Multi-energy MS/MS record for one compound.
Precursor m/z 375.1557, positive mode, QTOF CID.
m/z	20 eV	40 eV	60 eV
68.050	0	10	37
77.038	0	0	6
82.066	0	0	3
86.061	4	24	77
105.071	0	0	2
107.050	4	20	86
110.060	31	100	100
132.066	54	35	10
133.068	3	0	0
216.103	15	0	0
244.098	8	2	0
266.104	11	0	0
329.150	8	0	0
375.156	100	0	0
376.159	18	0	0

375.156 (C19H23N2O6+) is most intense at low collision energy but is overtaken by 110.060 (C6H8NO+) at high collision energy.
ADDUCT	[M+H]+
FORMULA	C19H22N2O6
SMILES	Cc1noc(C)c1COc1ccc(CC(=O)N2CCOC(C(=O)O)C2)cc1
